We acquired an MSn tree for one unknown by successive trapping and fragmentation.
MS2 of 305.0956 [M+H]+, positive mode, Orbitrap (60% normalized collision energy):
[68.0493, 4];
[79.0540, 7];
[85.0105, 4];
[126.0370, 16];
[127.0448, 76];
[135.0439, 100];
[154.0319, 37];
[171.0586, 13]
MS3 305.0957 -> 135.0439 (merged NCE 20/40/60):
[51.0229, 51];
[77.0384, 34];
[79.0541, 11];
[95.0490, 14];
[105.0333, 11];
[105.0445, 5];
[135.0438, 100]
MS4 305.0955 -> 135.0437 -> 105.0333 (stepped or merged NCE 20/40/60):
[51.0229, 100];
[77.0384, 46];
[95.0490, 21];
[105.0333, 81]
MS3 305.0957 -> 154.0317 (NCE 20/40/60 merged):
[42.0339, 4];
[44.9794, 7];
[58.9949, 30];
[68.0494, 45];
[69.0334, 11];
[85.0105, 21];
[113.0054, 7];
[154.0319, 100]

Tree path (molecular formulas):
C15H17N2O3S+ -(C7H10N2OS)-> C8H7O2+ -(CH2O)-> C7H5O+
C15H17N2O3S+ -(C8H9NO2)-> C7H8NOS+
1. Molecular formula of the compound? C15H16N2O3S
2. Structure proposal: Cc1nc(C)c(CC(=O)NCc2ccc3c(c2)OCO3)s1
